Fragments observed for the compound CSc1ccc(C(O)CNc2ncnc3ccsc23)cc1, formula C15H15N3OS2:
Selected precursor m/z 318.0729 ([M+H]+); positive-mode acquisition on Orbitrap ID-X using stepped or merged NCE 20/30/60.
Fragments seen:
MZ,rel_int
134.0185,7
136.0090,9
151.0199,5
152.0277,5
176.0278,27
225.0483,17
226.0561,11
252.0591,12
273.0517,4
284.0315,9
300.0621,100
318.0725,20
